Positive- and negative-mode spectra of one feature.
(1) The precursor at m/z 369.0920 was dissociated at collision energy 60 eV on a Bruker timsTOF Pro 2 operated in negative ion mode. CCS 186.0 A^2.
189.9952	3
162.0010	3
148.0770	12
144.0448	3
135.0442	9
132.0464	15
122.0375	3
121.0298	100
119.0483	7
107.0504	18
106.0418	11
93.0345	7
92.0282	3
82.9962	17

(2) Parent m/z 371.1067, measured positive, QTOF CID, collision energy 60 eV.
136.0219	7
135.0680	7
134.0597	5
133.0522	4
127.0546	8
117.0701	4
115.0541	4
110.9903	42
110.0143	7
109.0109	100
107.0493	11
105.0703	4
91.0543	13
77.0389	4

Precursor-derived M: 370.0993 from 369.0920 as [M-H]-, 370.0994 from 371.1067 as [M+H]+.
What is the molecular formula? C19H18N2O4S
Annotated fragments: from the [M-H]- precursor, 148.0770 C9H10NO-; 132.0464 C8H6NO-; 121.0298 C7H5O2-; 107.0504 C7H7O-; 82.9962 C4H3S-
Deduced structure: O=C(Cc1coc(-c2cccs2)n1)N1CCOC(c2cccc(O)c2)C1
